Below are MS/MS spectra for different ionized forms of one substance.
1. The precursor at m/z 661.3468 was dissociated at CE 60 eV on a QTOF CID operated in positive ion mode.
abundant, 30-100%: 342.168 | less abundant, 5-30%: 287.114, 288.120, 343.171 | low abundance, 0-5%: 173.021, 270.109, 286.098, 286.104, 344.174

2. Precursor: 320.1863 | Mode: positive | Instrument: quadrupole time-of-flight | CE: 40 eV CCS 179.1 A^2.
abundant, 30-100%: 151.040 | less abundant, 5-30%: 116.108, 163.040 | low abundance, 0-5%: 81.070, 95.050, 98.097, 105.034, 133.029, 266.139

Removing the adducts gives 319.1788 from 661.3468 as [2M+Na]+; 319.1790 from 320.1863 as [M+H]+.
FORMULA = C18H25NO4
FRAGMENTS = from the [M+H]+ precursor, 163.040 C9H7O3+, 151.040 C8H7O3+, 116.108 C6H14NO+, 98.097 C6H12N+
SMILES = COc1ccc(C(=O)N2CCC(CO)CC2)c(OCC2CC2)c1
